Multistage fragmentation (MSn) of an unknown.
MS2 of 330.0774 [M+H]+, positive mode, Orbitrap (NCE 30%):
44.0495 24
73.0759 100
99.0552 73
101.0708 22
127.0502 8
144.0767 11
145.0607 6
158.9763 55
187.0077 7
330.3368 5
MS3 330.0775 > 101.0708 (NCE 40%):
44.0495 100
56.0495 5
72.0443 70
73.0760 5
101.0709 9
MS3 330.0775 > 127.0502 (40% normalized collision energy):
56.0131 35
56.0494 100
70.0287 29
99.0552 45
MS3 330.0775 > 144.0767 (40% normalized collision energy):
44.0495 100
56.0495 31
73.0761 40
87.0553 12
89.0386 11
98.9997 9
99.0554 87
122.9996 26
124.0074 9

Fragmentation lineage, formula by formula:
C14H18Cl2N3O2+ -(C10H9Cl2NO)-> C4H9N2O+
C14H18Cl2N3O2+ -(C9H11Cl2N)-> C5H7N2O2+
C14H18Cl2N3O2+ -(C9H8Cl2)-> C5H10N3O2+
Question: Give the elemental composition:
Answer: C14H17Cl2N3O2
Question: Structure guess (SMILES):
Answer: CC(Cc1ccc(Cl)cc1Cl)NC(=O)N1CCNC(=O)C1
